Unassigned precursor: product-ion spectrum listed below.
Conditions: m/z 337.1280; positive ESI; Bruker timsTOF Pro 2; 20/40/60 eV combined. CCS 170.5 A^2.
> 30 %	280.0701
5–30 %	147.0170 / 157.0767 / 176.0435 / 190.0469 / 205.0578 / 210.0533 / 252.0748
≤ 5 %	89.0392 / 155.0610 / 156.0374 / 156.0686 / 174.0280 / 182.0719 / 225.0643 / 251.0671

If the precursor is [M+H]+, then M = 337.1280 - 1.0073 = 336.1207 Da.
Mass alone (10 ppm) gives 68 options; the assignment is C16H15F3N4O, error +2.8 ppm, RDBE 10.
What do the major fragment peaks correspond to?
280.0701 C13H9F3N3O+, loss of C3H7N
252.0748 C12H9F3N3+, loss of C4H7NO
176.0435 C6H5F3N3+, loss of C10H11NO
174.0280 C6H3F3N3+, loss of C10H13NO
147.0170 C5H2F3N2+, loss of C11H14N2O
Here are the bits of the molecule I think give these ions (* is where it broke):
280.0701 *C(=O)c1cccc(CNc2nccc(C(F)(F)F)n2)c1
252.0748 *c1cccc(CNc2nccc(C(F)(F)F)n2)c1
176.0435 *CNc1nccc(C(F)(F)F)n1
174.0280 *CNc1nccc(C(F)(F)F)n1
Annotation: c1cnc(NCc2cccc(C(=O)NC3CC3)c2)nc1C(F)(F)F, C16H15F3N4O
